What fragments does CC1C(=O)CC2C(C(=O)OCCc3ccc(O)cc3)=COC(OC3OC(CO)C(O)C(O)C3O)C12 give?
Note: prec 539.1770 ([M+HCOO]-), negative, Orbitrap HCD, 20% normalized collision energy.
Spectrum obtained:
331.118/100 [C18H19O6-],493.172/30 [C24H29O11-]
